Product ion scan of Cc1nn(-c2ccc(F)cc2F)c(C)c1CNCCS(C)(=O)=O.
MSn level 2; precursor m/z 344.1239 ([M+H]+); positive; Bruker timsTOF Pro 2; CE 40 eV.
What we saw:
ions = [(221.0891, 999, "C12H11F2N2+"), (209.0887, 186, "C11H11F2N2+"), (180.0623, 173), (154.0467, 168), (201.0817, 159, "C12H10FN2+"), (194.0781, 136), (204.0611, 71), (136.0423, 64, "C4H10NO2S+"), (178.0469, 58, "C10H6F2N+"), (179.0536, 47), (160.0566, 43), (205.0594, 40), (133.0448, 35), (206.0655, 34), (184.0562, 26, "C12H7FN+"), (169.0576, 25)]
